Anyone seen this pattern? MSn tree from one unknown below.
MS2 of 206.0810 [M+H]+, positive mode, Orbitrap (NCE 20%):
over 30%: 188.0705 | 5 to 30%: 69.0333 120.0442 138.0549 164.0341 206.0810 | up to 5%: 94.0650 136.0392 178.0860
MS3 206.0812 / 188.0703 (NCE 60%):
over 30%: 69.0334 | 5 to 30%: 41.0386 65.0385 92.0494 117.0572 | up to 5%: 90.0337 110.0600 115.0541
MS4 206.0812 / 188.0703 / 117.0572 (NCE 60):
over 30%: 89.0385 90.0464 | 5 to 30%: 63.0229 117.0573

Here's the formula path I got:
C11H12NO3+, minus H2O gives C11H10NO2+, minus C3H3O2 gives C8H7N+
Question: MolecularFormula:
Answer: C11H11NO3
Question: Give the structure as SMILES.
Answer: O=C(O)c1cccc(NC(=O)C2CC2)c1
